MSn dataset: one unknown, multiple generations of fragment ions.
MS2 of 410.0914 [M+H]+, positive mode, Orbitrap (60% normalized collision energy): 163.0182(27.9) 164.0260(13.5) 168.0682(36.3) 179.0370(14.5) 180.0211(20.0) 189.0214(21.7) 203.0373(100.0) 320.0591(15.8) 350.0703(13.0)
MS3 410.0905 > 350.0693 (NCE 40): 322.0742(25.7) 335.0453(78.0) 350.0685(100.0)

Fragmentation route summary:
C21H17ClN3O4+ -(C2H4O2)-> C19H13ClN3O2+
FORMULA	C21H16ClN3O4
SMILES	COc1cccc(OC)c1-c1cc(C(=O)O)nn1-c1ccnc2cc(Cl)ccc12
NAME	1-(7-Chloroquinolin-4-yl)-5-(2,6-dimethoxyphenyl)-1H-pyrazole-3-carboxylic acid
